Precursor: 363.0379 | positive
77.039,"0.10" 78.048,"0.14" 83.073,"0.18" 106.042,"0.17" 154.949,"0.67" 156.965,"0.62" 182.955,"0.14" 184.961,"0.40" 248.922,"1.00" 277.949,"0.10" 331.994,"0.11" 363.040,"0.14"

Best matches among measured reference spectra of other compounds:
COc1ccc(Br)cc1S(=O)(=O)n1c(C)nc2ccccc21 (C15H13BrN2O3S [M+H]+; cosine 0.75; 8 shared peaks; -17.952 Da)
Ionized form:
[M+H]+
Elemental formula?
C13H19BrN2O3S
Molecular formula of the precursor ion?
C13H20BrN2O3S+
Q: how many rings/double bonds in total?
5
Functional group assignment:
methoxy; secondary amine; sulfonamide; benzene ring; pyrrolidine; aryl bromide
Proposed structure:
CNCC1CCN(S(=O)(=O)c2cc(Br)ccc2OC)C1
Instrument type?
Bruker timsTOF Pro 2
Energy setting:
40 eV
CCS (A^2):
173.4
